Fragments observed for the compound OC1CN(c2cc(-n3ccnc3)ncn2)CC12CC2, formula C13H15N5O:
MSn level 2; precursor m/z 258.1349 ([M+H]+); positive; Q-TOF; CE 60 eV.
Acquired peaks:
strong (>30%): 77.039 [C6H5+] 93.045 94.066 [C6H8N+] 118.040 [C6H4N3+] 119.048 120.056 [C6H6N3+] 147.067 [C7H7N4+] 174.078 [C8H8N5+]
